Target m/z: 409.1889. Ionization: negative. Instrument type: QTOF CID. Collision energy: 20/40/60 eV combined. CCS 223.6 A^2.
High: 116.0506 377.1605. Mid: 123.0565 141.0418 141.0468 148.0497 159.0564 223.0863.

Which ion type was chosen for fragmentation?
[M-H]-
From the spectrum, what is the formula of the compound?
C22H26N4O4
Observed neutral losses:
CH4O (methanol) to 377.1605
Structure, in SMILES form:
COC1(c2nc(C3CCOCC3)no2)CCN(C(=O)c2cccc3cc[nH]c23)CC1
Assigned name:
7-{4-methoxy-4-[3-(oxan-4-yl)-1,2,4-oxadiazol-5-yl]piperidine-1-carbonyl}-1H-indole
